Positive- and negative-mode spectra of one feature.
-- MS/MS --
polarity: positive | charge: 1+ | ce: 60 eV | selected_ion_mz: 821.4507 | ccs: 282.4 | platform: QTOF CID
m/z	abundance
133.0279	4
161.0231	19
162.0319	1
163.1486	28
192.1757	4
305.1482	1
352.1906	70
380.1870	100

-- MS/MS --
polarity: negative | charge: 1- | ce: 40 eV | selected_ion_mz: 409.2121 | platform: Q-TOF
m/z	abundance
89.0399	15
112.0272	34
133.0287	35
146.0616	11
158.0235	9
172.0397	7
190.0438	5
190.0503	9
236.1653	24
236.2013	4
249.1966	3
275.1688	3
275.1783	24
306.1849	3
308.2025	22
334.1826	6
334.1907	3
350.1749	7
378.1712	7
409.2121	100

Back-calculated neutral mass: 410.2217 from 821.4507 as [2M+H]+; 410.2194 from 409.2121 as [M-H]-.
Chemical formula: C24H30N2O4
Identify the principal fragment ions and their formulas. from the [2M+H]+ precursor, 380.1870 C23H26NO4+, 352.1906 C22H26NO3+, 163.1486 C12H19+, 161.0231 C9H5O3+, 133.0279 C8H5O2+
Canonical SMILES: CNC(=O)CN(CC12CC3CC(CC(C)(C3)C1)C2)C(=O)c1cccc2c1OC(=O)C2
Give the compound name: N-methyl-2-{N-[(3-methyladamantan-1-yl)methyl]-1-(2-oxo-2,3-dihydro-1-benzofuran-7-yl)formamido}acetamide
